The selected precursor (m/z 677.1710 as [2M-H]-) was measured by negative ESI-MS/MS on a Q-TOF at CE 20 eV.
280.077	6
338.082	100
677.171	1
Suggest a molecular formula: C14H17N3O5S
In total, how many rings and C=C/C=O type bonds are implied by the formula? 8
